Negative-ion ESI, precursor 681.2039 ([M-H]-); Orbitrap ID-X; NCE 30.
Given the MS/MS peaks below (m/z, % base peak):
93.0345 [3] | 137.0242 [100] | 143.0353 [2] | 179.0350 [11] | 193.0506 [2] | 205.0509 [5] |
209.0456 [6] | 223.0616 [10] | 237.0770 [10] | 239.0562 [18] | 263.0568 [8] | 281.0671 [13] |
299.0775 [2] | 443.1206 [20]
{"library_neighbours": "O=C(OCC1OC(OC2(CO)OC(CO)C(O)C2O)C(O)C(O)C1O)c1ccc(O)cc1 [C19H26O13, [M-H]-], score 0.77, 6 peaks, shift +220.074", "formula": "C31H38O17", "precursor_ion": "C31H37O17-", "diagnostic_ions": "179.0350 = caffeate", "class": "Cinnamic acids and derivatives / Hydroxycinnamic acids and derivatives", "groups": "ester; phenol; alcohol; methoxy; glycoside; benzene ring", "smiles": "COc1cc(C=CC(=O)OC2C(O)C(CO)OC2(CO)OC2OC(COC(=O)c3ccc(O)cc3)C(O)C(O)C2O)cc(OC)c1OC", "name": "Tenuifoliside A", "main_family": "Polygalaceae"}
